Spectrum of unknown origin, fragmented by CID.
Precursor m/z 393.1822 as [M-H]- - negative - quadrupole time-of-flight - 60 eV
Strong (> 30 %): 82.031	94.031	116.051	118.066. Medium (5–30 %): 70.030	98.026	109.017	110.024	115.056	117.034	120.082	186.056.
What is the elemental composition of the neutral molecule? C23H26N2O4
Proposed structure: COC(=O)C(Cc1ccccc1)NC(=O)C1CC(=O)N(c2cccc(C)c2C)C1
